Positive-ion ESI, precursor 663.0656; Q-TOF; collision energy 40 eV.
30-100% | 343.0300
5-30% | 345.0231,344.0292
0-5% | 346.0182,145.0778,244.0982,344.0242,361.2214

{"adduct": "[2M+Na]+", "neutral_mass": "320.0386", "formula": "C15H13ClN2O2S", "groups": "sulfone, benzene ring, pyridine, imidazole, aryl chloride", "smiles": "Cc1cccn2cc(CS(=O)(=O)c3cccc(Cl)c3)nc12", "name": "2-[(3-chlorobenzenesulfonyl)methyl]-8-methylimidazo[1,2-a]pyridine"}
